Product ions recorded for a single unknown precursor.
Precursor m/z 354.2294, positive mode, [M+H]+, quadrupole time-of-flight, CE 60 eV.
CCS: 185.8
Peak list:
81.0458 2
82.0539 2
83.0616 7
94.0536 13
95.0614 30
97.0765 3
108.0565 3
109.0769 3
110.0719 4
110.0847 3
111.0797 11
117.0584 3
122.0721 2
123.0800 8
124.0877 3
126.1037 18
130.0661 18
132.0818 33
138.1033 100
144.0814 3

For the [M+H]+ case the neutral comes to 354.2294 - 1.0073 = 353.2221 Da.
Accurate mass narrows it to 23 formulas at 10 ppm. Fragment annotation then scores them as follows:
C20H27N5O +1.6 ppm, 95%
C17H28FN5O2 -1.6 ppm, 96%
C18H32N3O2P -3.1 ppm, 96%
C19H32ClN3O -3.6 ppm, 88%
C17H31N5OS -7.9 ppm, 95%
Rather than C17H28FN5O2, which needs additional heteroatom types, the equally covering C20H27N5O is selected (+1.6 ppm, RDBE 10).
Diagnostic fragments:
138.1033 C7H12N3+, loss of C13H16N2O
132.0818 C9H10N+, loss of C11H18N4O
130.0661 C9H8N+, loss of C11H20N4O
126.1037 C6H12N3+, loss of C14H16N2O
124.0877 C6H10N3+, loss of C14H18N2O
110.0719 C5H8N3+, loss of C15H20N2O
95.0614 C5H7N2+, loss of C15H21N3O
94.0536 C5H6N2+, loss of C15H22N3O
83.0616 C4H7N2+, loss of C16H21N3O
The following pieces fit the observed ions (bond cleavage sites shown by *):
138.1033 *Cc1cnc(N(C)C)n1C
132.0818 *C1Cc2ccccc2CN1*
130.0661 *C1Cc2ccccc2CN1*
126.1037 *c1cnc(N(C)C)n1C
Candidate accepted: CN(C)c1ncc(CN2Cc3ccccc3CC2C(=O)NC2CC2)n1C, C20H27N5O.
